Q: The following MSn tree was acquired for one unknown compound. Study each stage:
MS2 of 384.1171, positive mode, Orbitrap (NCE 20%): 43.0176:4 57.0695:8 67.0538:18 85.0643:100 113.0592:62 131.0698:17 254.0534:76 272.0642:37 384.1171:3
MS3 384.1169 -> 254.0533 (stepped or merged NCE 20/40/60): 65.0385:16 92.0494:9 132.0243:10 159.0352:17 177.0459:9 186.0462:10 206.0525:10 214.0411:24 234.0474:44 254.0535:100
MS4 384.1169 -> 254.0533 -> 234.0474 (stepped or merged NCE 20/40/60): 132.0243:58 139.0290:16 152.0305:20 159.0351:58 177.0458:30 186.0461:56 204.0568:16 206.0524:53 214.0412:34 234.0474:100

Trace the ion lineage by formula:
C17H17F3N3O4+ -(C6H10O3)-> C11H7F3N3O+ -(FH)-> C11H6F2N3O+
1. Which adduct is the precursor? [M+H]+
2. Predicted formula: C17H16F3N3O4
3. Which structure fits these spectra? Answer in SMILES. O=C(O)c1cnn(-c2cccc(NC(=O)C3CCCOC3)c2)c1C(F)(F)F
